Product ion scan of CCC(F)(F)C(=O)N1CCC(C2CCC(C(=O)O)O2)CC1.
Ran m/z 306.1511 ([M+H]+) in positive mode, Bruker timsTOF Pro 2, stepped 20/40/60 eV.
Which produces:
91.055,0.46[C7H7+] 93.070,0.30[C7H9+] 119.086,0.61[C9H11+] 137.097,0.28 165.091,0.37[C10H13O2+] 242.136,0.22[C13H18F2NO+] 260.146,0.77[C13H20F2NO2+] 306.152,1.00[C14H22F2NO4+]
Collision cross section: 161.4
